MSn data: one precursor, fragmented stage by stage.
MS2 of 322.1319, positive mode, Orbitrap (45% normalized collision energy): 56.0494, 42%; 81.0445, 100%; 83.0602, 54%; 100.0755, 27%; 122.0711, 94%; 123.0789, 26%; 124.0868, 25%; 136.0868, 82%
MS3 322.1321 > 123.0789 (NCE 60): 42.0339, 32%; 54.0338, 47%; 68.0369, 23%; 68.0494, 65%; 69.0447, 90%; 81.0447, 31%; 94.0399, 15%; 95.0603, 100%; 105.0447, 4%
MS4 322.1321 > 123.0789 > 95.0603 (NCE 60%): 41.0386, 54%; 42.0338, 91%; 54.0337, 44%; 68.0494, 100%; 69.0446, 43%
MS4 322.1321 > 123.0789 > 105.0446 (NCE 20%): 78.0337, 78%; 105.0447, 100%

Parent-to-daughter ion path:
C16H21ClN3O2+ -(C10H12ClO2)-> C6H9N3+ -(CH2N)-> C5H7N2+
C16H21ClN3O2+ -(C10H12ClO2)-> C6H9N3+ -(H4N)-> C6H5N2+
Precursor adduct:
[M+H]+
So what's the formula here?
C16H20ClN3O2
SMILES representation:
Cc1ccc(Cl)c(OCC(O)CN2CCn3cncc3C2)c1
